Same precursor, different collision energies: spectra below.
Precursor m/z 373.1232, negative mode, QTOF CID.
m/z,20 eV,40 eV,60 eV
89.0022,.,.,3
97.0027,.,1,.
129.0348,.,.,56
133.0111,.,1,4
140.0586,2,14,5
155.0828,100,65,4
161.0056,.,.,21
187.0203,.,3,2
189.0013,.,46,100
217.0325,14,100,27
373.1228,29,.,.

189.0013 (C10H5O2S-) becomes the base peak at high energy, while 155.0828 (C7H11N2O2-) holds that role at low energy.
Adduct: [M-H]-
Formula: C19H22N2O4S
Smiles: CCCNC(=O)C(C)NC(=O)c1ccc(-c2ccc3c(c2)OCCO3)s1
Name: 2-{[5-(2,3-dihydro-1,4-benzodioxin-6-yl)thiophen-2-yl]formamido}-N-propylpropanamide
